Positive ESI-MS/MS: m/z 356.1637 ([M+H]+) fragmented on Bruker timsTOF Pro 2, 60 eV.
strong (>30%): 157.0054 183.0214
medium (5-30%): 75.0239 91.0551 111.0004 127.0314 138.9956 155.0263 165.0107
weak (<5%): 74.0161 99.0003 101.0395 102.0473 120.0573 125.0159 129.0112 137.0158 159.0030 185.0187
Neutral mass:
355.1550
Ion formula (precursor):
C18H27ClNO4+
Which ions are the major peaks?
183.0214 C9H8ClO2+; 165.0107 C9H6ClO+; 157.0054 C7H6ClO2+; 155.0263 C8H8ClO+; 138.9956 C7H4ClO+; 127.0314 C7H8Cl+; 111.0004 C6H4Cl+; 91.0551 C7H7+
Deduce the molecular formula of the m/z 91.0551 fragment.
C7H7+
Mass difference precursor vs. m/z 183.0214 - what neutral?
C9H19NO2
Structurally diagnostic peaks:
91.0551 = benzyl/tropylium
Elemental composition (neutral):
C18H26ClNO4
Double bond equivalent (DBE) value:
6
What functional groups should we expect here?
alcohol, tertiary amine, benzene ring, piperidine, aryl chloride
Propose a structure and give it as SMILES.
C(O)CC1(CCO)CCN(Cc2cc3c(cc2Cl)OCCO3)CC1
Known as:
2-{1-[(7-chloro-2,3-dihydro-1,4-benzodioxin-6-yl)methyl]-4-(2-hydroxyethyl)piperidin-4-yl}ethan-1-ol
